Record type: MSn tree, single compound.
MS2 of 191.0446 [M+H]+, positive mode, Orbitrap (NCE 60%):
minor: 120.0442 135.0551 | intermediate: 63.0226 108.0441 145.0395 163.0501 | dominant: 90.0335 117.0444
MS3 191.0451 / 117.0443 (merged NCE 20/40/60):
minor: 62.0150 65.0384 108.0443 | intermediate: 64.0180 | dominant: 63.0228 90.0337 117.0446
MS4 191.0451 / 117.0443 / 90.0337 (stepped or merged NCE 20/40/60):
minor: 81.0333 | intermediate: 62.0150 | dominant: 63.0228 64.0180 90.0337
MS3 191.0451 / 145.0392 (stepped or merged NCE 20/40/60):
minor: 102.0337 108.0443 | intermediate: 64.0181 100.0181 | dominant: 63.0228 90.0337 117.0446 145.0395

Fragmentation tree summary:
C9H7N2O3+, minus C2H2O3 gives C7H5N2+, minus CHN gives C6H4N+
C9H7N2O3+, minus CH2O2 gives C8H5N2O+
{"formula": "C9H6N2O3", "smiles": "O=C(O)c1ccc2c(=O)[nH]ccc2n1"}
